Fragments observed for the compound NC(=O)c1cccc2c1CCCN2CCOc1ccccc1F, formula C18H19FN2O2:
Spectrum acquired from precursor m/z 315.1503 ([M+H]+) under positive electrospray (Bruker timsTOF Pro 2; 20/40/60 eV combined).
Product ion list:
130.066:19 131.074:29 132.082:43 160.113:11 176.095:14 272.146:18 [C17H19FNO+] 315.151:100 [C18H20FN2O2+]
